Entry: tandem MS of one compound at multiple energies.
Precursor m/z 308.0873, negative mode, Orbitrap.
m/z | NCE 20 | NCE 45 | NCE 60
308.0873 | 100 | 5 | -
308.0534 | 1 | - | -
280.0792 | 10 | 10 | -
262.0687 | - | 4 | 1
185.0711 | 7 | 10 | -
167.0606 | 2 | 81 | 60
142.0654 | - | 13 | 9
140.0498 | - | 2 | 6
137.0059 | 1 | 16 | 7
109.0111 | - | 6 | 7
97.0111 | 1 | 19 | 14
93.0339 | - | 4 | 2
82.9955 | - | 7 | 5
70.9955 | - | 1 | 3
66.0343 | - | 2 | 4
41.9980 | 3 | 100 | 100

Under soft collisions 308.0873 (C17H14N3OS-) leads; under hard collisions 41.9980 (CNO-) leads.
Q: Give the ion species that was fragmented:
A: [M-H]-
Q: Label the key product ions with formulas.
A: 167.0606 C11H7N2-; 142.0654 C10H8N-; 97.0111 C5H5S-; 41.9980 CNO-
Q: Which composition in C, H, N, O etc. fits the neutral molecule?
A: C17H15N3OS
Q: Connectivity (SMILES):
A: Cc1ccsc1C=NNC(=O)c1ccc(-n2cccc2)cc1
